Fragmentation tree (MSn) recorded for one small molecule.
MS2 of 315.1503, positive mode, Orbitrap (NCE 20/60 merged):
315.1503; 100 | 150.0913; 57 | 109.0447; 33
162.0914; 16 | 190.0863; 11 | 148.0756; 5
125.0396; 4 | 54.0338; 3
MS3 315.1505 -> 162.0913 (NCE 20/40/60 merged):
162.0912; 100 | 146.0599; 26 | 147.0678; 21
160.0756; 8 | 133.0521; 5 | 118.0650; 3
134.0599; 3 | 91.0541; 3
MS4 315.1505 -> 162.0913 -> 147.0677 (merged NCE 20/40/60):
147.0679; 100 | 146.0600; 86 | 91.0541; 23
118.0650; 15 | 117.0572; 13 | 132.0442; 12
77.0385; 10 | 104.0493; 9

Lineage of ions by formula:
C18H20FN2O2+ -(C8H8FNO)-> C10H12NO+ -(CH3)-> C9H9NO+
ADDUCT: [M+H]+
FORMULA: C18H19FN2O2
SMILES: O=C(COc1ccnc2c1CCCC2)NCc1ccccc1F
